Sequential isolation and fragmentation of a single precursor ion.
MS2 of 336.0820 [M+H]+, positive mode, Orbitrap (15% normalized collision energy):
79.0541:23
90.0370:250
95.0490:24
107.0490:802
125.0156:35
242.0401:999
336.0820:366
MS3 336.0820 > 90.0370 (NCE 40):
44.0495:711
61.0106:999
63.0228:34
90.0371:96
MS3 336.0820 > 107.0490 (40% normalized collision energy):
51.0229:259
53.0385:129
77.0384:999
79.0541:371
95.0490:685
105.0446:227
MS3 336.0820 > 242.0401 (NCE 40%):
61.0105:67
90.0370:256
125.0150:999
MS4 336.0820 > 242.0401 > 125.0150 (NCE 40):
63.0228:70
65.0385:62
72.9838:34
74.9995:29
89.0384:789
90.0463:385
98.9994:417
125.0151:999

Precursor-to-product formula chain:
C17H19ClNO2S+ -(C14H11ClO2)-> C3H8NS+
C17H19ClNO2S+ -(C10H12ClNOS)-> C7H7O+
C17H19ClNO2S+ -(C6H6O)-> C11H13ClNOS+ -(C4H7NOS)-> C7H6Cl+
Write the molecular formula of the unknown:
C17H18ClNO2S
Which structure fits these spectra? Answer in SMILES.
C1CN(C(=O)Cc2ccccc2Cl)CCSC1c1ccco1
